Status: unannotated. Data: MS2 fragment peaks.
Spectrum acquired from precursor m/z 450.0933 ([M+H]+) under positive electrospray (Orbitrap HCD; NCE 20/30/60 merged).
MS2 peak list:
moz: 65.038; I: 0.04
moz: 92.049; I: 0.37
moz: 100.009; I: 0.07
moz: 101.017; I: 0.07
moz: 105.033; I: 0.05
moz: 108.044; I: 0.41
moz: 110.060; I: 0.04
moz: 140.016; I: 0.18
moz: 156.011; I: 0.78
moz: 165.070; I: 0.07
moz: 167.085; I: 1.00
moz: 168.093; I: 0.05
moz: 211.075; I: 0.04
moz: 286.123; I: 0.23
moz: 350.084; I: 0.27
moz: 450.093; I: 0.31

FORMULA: C23H19N3O3S2
GROUPS: amide, aniline nitrogen, sulfonamide, benzene ring, thiazole
SMILES: O=C(Nc1ccc(S(=O)(=O)Nc2nccs2)cc1)C(c1ccccc1)c1ccccc1
